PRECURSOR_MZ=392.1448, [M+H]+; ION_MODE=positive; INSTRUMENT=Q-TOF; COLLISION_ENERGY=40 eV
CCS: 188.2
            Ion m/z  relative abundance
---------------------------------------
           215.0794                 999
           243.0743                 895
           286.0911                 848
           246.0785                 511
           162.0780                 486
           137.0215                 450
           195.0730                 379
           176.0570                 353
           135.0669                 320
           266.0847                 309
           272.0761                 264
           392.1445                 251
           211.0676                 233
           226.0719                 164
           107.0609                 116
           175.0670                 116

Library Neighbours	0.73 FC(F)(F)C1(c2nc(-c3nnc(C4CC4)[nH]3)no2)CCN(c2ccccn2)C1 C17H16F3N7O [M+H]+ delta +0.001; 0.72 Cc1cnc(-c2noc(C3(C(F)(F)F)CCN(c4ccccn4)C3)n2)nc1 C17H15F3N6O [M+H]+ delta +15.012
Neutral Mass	391.1368
Formula	C17H16F3N7O
Precursor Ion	C17H17F3N7O+
Fragments	286.0911 C11H11F3N5O+; 246.0785 C11H9FN5O+; 215.0794 C10H10F3N2+; 195.0730 C10H9F2N2+; 176.0570 C7H6N5O+
Groups	pyridine, pyrrolidine, pyrimidine, trifluoromethyl
Smiles	n1c(C)ncc(-c2noc(C3(C(F)(F)F)CCN(c4ccccn4)C3)n2)c1N
